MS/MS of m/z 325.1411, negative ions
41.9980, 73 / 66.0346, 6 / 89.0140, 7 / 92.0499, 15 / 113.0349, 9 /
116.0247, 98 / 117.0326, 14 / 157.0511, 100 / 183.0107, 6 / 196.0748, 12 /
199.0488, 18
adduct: [M-H]-
formula: C16H18N6O2
precursor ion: C16H17N6O2-
diagnostic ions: 41.9980 = cyanate
smiles: CC(C)NC(=O)Cc1nnc2cc(-c3nc(C4CC4)no3)ccn12
name: 2-[7-(3-CYCLOPROPYL-1,2,4-OXADIAZOL-5-YL)-[1,2,4]TRIAZOLO[4,3-A]PYRIDIN-3-YL]-N-(PROPAN-2-YL)ACETAMIDE
instrument: Orbitrap ID-X
collision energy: NCE 60%
